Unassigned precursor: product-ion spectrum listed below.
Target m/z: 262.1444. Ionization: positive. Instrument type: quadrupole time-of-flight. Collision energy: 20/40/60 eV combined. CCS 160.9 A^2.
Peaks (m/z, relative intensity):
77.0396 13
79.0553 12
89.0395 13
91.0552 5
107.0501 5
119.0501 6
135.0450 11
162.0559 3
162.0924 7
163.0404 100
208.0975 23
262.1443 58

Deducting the [M+H]+ adduct from the precursor gives 262.1444 - 1.0073 = 261.1371 Da.
How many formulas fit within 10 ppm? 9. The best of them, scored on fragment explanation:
C8H19N7OS -0.2 ppm, 74%
C15H19NO3 +2.4 ppm, 100%
C13H21F2NS +3.2 ppm, 77%
C9H20N5O2P +6.4 ppm, 33%
C8H16FN7O2 +8.3 ppm, 34%
m/z 135.0450 fits C15H19NO3 (as C8H7O2+) and rules out C13H21F2NS.
Of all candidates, C15H19NO3 explains the product ions best (+2.4 ppm, RDBE 7).
The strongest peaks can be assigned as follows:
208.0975 C11H14NO3+, loss of C4H6
163.0404 C9H7O3+, loss of C6H13N
89.0395 C7H5+, loss of C8H15NO3
79.0553 C6H7+, loss of C9H13NO3
77.0396 C6H5+, loss of C9H15NO3; phenyl
Possible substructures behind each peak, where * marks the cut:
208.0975 *N(CC)C(=O)c1cccc(CC(=O)O)c1
163.0404 *C(=O)c1cccc(CC(=O)O)c1
89.0395 *Cc1cccc(*)c1
79.0553 *c1cccc(*)c1
In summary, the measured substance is CCN(CC1CC1)C(=O)c1cccc(CC(=O)O)c1, of composition C15H19NO3.
